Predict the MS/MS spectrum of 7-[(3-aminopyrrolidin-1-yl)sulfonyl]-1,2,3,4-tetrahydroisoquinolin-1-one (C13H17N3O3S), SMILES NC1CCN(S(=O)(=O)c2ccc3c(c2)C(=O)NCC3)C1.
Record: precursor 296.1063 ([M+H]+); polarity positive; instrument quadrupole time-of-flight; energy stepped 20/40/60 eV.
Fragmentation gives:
91.0549 : 23
117.0577 : 10
118.0659 : 38
146.0605 : 73
147.0680 : 8
148.0770 : 2
210.0222 : 28
212.0388 : 5
279.0807 : 48
296.1071 : 100
